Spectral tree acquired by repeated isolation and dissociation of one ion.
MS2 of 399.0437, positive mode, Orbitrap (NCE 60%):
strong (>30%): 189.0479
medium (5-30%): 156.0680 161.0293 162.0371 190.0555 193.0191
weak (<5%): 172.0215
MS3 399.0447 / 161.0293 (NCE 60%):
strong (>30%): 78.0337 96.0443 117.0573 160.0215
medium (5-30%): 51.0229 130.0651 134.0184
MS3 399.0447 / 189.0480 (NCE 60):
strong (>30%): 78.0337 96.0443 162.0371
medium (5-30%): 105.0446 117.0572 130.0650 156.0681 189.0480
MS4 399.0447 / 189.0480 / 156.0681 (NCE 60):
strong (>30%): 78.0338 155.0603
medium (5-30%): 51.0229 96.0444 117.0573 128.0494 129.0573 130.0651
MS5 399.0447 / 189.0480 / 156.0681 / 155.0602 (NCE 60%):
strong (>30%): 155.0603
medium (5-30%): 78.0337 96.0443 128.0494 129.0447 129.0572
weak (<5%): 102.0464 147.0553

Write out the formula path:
C17H14F3N2O2S2+, minus C8H7F3NO2S gives C9H7NS+
C17H14F3N2O2S2+, minus C7H5F3O2S gives C10H9N2S+, minus HS gives C10H8N2+, minus H gives C10H7N2+
Adduct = [M+H]+
Formula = C17H13F3N2O2S2
Smiles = O=S(=O)(NCc1ccnc(-c2ccsc2)c1)c1ccccc1C(F)(F)F
